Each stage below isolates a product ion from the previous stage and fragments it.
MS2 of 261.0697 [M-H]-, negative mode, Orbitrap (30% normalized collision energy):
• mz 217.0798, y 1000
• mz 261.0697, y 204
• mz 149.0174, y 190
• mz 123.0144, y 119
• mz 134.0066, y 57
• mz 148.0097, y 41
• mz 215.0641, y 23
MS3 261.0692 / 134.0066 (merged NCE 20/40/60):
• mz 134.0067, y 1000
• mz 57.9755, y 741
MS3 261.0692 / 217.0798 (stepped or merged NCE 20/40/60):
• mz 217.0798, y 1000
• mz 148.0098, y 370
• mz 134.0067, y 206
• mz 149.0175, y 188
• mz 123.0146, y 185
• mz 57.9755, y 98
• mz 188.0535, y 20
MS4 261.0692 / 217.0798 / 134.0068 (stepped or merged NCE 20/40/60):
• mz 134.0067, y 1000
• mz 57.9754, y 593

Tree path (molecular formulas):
C13H13N2O2S-, minus C6H9NO2 gives C7H4NS-
C13H13N2O2S-, minus CO2 gives C12H13N2S-, minus C5H9N gives C7H4NS-
Formula	C13H14N2O2S
Smiles	C1(C(=O)O)CCN(c2nc3ccccc3s2)CC1
